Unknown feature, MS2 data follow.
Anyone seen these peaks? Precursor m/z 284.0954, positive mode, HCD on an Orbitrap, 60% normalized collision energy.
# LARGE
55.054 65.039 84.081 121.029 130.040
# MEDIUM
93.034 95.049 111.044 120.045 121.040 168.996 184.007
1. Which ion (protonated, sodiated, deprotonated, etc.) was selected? [M+H]+
2. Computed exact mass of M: 283.0878
3. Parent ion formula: C13H18NO4S+
4. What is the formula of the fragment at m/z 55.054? C4H7+
5. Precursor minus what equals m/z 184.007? C6H12O
6. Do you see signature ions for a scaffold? 84.081 = tetrahydropyridinium (piperidine type)
7. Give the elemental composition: C13H17NO4S
8. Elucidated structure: CC1CCCCN1S(=O)(=O)c1ccccc1C(=O)O
9. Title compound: 2-[(2-methylpiperidin-1-yl)sulfonyl]benzoic acid
